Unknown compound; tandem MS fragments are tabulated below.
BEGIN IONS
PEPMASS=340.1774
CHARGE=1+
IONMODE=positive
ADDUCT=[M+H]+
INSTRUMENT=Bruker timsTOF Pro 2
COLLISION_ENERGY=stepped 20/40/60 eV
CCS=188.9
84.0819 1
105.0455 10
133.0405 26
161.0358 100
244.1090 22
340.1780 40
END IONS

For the [M+H]+ case the neutral comes to 340.1774 - 1.0073 = 339.1701 Da.
Even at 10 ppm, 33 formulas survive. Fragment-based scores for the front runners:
C15H22FN5O3 -1.6 ppm, 100%
C18H21N5O2 +1.8 ppm, 100%
C16H26N3O3P -3.1 ppm, 100%
Coverage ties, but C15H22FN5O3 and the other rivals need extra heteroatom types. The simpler C18H21N5O2 is right (+1.8 ppm; RDBE 11).
Fragment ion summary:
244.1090 C13H14N3O2+, loss of C5H8N2
161.0358 C8H5N2O2+, loss of C10H17N3
133.0405 C7H5N2O+, loss of C11H17N3O
105.0455 C6H5N2+, loss of C12H17N3O2
Fragment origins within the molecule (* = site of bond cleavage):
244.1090 *C1CCCN(C(=O)c2ccc3[nH]c(=O)[nH]c3c2)C1
161.0358 *C(=O)c1ccc2[nH]c(=O)[nH]c2c1
133.0405 *c1ccc2[nH]c(=O)[nH]c2c1
105.0455 *C(*)n1ccnc1CC
Taken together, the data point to CCc1nccn1C1CCCN(C(=O)c2ccc3[nH]c(=O)[nH]c3c2)C1 (C18H21N5O2).
